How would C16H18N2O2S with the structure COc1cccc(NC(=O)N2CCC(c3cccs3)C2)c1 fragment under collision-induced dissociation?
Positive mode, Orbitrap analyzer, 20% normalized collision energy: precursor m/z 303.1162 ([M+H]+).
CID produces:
faint (≤ 5 %): 225.010 | moderate (5–30 %): 180.048 [C9H10NOS+]	137.042 [C8H9S+] | intense (> 30 %): 154.068 [C8H12NS+]	303.116 [C16H19N2O2S+]
